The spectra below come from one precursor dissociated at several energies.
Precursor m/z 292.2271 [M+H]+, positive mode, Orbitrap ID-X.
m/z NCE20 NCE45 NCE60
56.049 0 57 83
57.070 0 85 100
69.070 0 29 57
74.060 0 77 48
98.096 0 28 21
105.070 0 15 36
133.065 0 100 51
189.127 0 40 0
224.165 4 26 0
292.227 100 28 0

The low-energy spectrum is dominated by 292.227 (C18H30NO2+), the high-energy spectrum by 57.070 (C4H9+).
Q: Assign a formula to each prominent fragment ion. 224.165 C13H22NO2+, 189.127 C13H17O+, 133.065 C9H9O+, 105.070 C8H9+, 98.096 C6H12N+, 74.060 C3H8NO+, 69.070 C5H9+, 57.070 C4H9+
Predicted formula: C18H29NO2
Report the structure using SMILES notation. CC(C)(C)c1ccc(OCC(O)CNC2CCCC2)cc1
